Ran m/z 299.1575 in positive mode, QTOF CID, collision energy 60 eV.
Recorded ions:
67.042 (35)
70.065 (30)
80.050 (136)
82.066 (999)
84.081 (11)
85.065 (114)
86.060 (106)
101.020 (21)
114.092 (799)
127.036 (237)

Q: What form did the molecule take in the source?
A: [M+H]+
Q: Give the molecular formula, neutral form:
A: C15H20F2N2O2
Q: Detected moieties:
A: amide, methoxy, secondary amine, benzene ring, pyrrolidine, aryl fluoride
Q: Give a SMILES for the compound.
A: COCC1(C(=O)N(C)Cc2ccc(F)cc2F)CCCN1
